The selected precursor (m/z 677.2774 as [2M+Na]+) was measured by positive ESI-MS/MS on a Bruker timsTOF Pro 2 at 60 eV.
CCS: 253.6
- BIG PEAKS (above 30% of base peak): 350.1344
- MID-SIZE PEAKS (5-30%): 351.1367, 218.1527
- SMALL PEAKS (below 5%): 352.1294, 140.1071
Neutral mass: 327.1439
Top-ranked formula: C15H25N3OS2
Main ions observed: 218.1527 C12H21NNaO+
Annotation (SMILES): c1(SC(C(=O)N(C)C2CCCCC2)C(C)C)nnc(C)s1
